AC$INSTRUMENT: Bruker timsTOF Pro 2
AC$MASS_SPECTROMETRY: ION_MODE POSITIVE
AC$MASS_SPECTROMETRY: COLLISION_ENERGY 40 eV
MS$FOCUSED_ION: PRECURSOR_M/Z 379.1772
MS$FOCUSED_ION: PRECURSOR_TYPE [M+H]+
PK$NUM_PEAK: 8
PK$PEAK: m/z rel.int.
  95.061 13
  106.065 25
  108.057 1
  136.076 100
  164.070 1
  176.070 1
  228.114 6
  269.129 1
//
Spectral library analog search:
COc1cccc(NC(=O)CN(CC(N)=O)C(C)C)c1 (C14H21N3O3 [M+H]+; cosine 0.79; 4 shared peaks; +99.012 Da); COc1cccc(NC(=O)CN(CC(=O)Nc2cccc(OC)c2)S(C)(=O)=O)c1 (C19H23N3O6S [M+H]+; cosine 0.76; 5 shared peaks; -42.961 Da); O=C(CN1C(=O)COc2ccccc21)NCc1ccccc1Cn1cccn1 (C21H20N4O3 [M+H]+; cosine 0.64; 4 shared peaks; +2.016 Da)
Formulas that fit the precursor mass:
C21H22N4O3 (+1.9 ppm), C18H26ClF3N2O (+3.6 ppm), C20H26O7 (+5.5 ppm), C14H19FN10O2 (+6.0 ppm), C17H18N10O (+9.0 ppm); 88 CHNOPSFCl formulas within 10 ppm
Elemental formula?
C21H22N4O3
Annotate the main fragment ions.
228.114 C13H14N3O+; 136.076 C8H10NO+; 106.065 C7H8N+; 95.061 C5H7N2+
Which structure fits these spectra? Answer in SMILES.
COc1cccc(NC(=O)CN(Cc2nc(C3CC3)no2)c2ccccc2)c1
Name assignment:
2-{[(3-cyclopropyl-1,2,4-oxadiazol-5-yl)methyl](phenyl)amino}-N-(3-methoxyphenyl)acetamide
